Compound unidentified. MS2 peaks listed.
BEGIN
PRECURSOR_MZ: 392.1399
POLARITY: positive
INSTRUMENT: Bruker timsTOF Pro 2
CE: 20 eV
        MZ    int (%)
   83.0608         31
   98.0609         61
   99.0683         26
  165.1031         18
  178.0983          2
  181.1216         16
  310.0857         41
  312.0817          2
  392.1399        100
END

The [M+H]+ assignment implies a neutral mass of 392.1399 - 1.0073 = 391.1326 Da.
formula_candidates=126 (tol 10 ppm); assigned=C17H21N5O4S; error=+3.1 ppm; rdbe=10
Interpretation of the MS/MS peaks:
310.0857 C13H16N3O4S+, loss of C4H6N2
165.1031 C9H13N2O+, loss of C8H9N3O3S
98.0609 C5H8NO+, loss of C12H14N4O3S
83.0608 C4H7N2+, loss of C13H15N3O4S
Result: 3-ethyl-N-[(2R,3S)-2-(1-methyl-1H-pyrazol-4-yl)oxan-3-yl]-[1,2]oxazolo[5,4-b]pyridine-5-sulfonamide | C17H21N5O4S | CCc1noc2ncc(S(=O)(=O)NC3CCCOC3c3cnn(C)c3)cc12
Stereochemistry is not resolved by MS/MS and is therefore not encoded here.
